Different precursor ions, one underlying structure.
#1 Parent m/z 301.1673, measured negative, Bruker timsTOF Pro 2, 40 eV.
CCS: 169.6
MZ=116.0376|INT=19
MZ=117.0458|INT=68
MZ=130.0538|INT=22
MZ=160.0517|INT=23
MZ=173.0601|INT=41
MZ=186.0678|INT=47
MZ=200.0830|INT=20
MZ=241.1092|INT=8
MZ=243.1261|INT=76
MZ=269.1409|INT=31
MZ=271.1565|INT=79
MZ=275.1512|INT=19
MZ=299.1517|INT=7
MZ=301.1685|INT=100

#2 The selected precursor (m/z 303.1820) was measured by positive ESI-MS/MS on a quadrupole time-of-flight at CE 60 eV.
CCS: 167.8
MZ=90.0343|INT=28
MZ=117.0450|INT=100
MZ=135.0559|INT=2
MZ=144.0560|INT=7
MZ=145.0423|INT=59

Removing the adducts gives 302.1746 from 301.1673 as [M-H]-; 302.1747 from 303.1820 as [M+H]+.
Formula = C16H22N4O2
Fragments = from the [M+H]+ precursor, 145.0423 C8H5N2O+, 144.0560 C8H6N3+, 117.0450 C7H5N2+
Smiles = CC(CO)N1CCCN(C(=O)c2cccc3[nH]cnc23)CC1
